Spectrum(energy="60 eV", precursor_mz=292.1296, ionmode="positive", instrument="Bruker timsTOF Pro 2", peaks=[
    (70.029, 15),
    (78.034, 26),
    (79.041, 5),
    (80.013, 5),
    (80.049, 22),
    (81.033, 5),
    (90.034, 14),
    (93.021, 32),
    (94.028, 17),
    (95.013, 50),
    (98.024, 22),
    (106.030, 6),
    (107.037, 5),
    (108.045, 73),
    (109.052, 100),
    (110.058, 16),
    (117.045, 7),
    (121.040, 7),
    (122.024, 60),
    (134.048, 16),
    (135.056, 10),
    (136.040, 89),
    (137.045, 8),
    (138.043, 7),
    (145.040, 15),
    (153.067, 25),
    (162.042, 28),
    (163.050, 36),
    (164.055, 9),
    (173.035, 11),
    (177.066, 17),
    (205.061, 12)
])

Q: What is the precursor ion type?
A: [M+H]+
Q: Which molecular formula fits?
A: C14H17N3O4
Q: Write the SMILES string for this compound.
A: COc1ccc(C(=O)NC2CC(=O)N(C(C)C)C2=O)cn1
